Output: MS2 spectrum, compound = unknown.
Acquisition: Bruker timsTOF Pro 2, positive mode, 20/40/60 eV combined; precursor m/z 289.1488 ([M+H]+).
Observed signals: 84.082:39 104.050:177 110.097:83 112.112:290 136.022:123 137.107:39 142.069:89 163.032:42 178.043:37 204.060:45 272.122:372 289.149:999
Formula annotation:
C15H20N4S
Deduced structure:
NCCC1CCCN(c2nc(-c3ccccc3)ns2)C1
